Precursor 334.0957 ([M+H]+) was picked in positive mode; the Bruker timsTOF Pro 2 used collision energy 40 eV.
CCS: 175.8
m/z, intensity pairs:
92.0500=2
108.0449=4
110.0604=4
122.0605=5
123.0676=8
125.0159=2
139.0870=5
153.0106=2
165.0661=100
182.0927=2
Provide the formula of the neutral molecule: C16H16ClN3O3. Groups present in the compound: methoxy, urea, benzene ring, pyridine, aryl chloride. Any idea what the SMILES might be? COc1ccncc1CNC(=O)NC1COc2cccc(Cl)c21.
